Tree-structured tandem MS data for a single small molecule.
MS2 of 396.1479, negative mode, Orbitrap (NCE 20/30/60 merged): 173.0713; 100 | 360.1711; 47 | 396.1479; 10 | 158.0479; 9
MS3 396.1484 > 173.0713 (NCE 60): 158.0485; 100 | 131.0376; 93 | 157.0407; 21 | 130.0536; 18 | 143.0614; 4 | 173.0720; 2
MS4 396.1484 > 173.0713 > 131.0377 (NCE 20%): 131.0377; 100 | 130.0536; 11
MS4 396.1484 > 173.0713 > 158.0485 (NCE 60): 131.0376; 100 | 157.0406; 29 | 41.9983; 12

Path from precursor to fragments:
C22H23ClN3O2- -(C12H14ClNO)-> C10H9N2O- -(C2H4N)-> C8H5NO-
C22H23ClN3O2- -(C12H14ClNO)-> C10H9N2O- -(CH3)-> C9H6N2O-
{"adduct": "[M+Cl]-", "formula": "C22H23N3O2", "smiles": "Cn1c(=O)ccc2ccc(NC(=O)NC3(C)CCCc4ccccc43)cc21"}
